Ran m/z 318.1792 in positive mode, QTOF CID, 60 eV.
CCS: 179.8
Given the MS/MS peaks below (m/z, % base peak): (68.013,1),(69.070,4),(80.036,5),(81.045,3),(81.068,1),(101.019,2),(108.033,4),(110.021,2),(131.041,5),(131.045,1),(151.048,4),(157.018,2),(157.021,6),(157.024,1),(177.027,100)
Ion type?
[M+H]+
Provide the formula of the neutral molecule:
C15H22F3N3O
What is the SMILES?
c1c(C(=O)NCCC2CCCC2(C)C)cnn1CC(F)(F)F
